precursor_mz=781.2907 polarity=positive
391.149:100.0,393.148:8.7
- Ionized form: [2M+H]+
- neutral_monoisotopic_mass: 390.1413
- Proposed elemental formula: C20H23FN2O3S
- Which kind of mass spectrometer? Bruker timsTOF Pro 2
- Collision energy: 40 eV
- CCS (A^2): 268.6
